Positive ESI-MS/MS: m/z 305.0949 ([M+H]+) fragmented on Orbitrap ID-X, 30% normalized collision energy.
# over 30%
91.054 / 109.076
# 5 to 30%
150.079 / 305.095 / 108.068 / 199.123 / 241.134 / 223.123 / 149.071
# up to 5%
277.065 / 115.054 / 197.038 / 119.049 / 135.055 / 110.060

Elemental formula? C15H16N2O3S
Deduced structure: N(C(=O)CS(=O)(=O)Cc1ccccc1)c1cc(C)ccn1
